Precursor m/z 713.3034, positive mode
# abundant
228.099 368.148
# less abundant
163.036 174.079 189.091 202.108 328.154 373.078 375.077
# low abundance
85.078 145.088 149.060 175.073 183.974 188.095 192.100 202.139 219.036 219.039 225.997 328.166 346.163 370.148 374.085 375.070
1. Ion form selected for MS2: [2M+Na]+
2. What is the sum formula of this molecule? C19H23NO5
3. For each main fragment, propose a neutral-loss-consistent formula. 368.148 C19H23NNaO5+; 228.099 C12H15NNaO2+; 163.036 C7H8NaO3+
4. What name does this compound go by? rac-(1R,3S)-3-[2-(2,3-dihydro-1,4-benzodioxin-5-yl)pyrrolidine-1-carbonyl]cyclopentane-1-carboxylic acid
5. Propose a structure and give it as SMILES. O=C(O)C1CCC(C(=O)N2CCCC2c2cccc3c2OCCO3)C1
6. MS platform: Bruker timsTOF Pro 2
7. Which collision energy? 60 eV
8. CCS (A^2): 260.9
